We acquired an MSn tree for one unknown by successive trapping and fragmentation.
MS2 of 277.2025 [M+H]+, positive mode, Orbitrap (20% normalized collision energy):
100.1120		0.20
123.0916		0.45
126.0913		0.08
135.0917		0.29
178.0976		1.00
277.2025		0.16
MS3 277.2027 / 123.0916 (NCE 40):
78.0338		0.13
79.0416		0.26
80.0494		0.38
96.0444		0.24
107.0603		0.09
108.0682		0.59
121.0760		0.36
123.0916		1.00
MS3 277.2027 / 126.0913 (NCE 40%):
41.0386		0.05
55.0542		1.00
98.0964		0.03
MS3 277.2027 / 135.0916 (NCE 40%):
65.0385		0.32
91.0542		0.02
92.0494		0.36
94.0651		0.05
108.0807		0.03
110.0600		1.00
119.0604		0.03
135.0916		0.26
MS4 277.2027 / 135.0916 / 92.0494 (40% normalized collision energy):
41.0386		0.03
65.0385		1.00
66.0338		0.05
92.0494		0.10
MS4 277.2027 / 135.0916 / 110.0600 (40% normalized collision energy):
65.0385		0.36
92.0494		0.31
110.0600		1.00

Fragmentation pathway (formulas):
C15H25N4O+, minus C8H14N2O gives C7H11N2+
C15H25N4O+, minus C8H13N3 gives C7H12NO+
C15H25N4O+, minus C7H14N2O gives C8H11N2+, minus C2H5N gives C6H6N+
1. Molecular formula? C15H24N4O
2. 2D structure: C1CCCN(C(=O)NCc2cccnc2N(C)C)CC1
